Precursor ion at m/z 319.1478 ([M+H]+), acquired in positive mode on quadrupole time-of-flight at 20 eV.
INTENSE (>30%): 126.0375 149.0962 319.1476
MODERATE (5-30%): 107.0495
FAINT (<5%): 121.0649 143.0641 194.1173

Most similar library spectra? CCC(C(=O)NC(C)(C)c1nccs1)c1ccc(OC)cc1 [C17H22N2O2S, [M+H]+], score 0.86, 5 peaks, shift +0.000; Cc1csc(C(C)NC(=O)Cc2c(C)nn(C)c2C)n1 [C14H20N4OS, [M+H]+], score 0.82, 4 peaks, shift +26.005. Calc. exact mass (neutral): 318.1402. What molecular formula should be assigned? C17H22N2O2S. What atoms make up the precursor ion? C17H23N2O2S+. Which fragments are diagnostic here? 107.0495 = hydroxybenzyl. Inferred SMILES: Cc1cnc(C(C)NC(=O)C(C)(C)Cc2ccc(O)cc2)s1.
